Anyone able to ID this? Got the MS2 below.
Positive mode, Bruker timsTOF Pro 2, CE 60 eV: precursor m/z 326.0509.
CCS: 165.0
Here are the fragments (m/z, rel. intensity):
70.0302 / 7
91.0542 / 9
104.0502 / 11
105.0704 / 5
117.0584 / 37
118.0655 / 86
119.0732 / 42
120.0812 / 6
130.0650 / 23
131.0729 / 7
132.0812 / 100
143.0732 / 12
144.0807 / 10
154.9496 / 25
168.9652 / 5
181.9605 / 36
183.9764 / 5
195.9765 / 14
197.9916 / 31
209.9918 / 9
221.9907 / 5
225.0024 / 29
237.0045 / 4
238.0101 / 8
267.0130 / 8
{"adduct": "[M+H]+", "formula": "C13H16BrN3O2", "groups": "amide, aniline nitrogen, benzene ring, piperazine, aryl bromide", "smiles": "NC(=O)CC(=O)N1CCN(c2cccc(Br)c2)CC1"}
